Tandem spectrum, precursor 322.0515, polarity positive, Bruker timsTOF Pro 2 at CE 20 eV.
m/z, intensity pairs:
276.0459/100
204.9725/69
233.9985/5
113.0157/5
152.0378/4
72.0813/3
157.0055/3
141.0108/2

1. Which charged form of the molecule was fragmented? [M+H]+
2. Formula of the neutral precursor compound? C12H16ClNO5S
3. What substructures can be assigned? carboxylic acid; methoxy; sulfonamide; benzene ring; aryl chloride
4. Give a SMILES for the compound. CCCN(CC(=O)O)S(=O)(=O)c1cc(Cl)ccc1OC
